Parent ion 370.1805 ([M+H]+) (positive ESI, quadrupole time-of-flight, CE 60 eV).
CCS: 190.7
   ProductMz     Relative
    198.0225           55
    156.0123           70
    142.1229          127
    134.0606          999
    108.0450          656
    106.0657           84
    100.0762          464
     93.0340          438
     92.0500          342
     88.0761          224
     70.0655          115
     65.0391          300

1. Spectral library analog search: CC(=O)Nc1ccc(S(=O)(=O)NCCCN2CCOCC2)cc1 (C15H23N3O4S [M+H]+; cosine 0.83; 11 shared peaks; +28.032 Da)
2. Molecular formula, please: C17H27N3O4S
3. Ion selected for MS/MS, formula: C17H28N3O4S+
4. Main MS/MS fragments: 134.0606 C8H8NO+; 108.0450 C6H6NO+; 100.0762 C5H10NO+; 93.0340 C6H5O+; 92.0500 C6H6N+
5. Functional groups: amide; tertiary amine; sulfonamide; benzene ring; morpholine
6. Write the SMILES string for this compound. CC(=O)Nc1ccc(S(=O)(=O)NCC(C(C)C)N2CCOCC2)cc1
